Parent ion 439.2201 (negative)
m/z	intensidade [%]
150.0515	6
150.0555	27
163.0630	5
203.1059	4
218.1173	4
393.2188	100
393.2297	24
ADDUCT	[M+HCOO]-
CANDIDATE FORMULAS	C17H32F2N4O2S (+1.3 ppm), C16H31FN4O6 (-2.2 ppm), C18H33F2N2O3P (+5.6 ppm), C24H36Cl2 (+6.3 ppm), C24H30N2O3 (-9.5 ppm); 58 CHNOPSFCl formulas within 10 ppm
FORMULA	C24H30N2O3
FRAGMENTS	393.2188 C24H29N2O3-; 218.1173 C13H16NO2-; 203.1059 C13H15O2-; 150.0555 C8H8NO2-
GROUPS	amide, imide, benzene ring
SMILES	CC(C)CC(C(=O)NC1CCCc2ccccc21)N1C(=O)C2CC=CCC2C1=O
INSTRUMENT	Bruker timsTOF Pro 2
COLLISION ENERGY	20/40/60 eV combined
CCS	206.0
